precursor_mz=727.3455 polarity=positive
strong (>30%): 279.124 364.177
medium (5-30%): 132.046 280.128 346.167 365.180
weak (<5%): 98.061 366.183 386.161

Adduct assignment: [2M+H]+. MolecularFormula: C20H21N5O2. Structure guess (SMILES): Cc1nn(C)c2ncc(C(=O)Nc3cccc(CN4CCCC4=O)c3)cc12. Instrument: Bruker timsTOF Pro 2. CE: 20/40/60 eV combined. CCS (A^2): 267.8.
